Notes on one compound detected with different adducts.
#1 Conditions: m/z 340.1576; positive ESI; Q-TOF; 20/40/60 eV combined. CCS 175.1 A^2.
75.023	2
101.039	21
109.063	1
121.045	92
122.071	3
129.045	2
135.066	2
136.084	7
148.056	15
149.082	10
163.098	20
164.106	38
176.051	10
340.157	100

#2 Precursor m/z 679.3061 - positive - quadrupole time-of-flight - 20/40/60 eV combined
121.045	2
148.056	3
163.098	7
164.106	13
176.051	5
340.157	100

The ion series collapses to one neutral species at 339.1503 from 340.1576 as [M+H]+; 339.1494 from 679.3061 as [2M+H]+.
formula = C18H18FN5O
fragments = from the [M+H]+ precursor, 176.051 C10H7FNO+; 163.098 C8H11N4+; 149.082 C7H9N4+; 148.056 C9H7FN+
smiles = Fc1ccc(-c2nc(CN3CCn4c(nnc4C4CC4)C3)co2)cc1
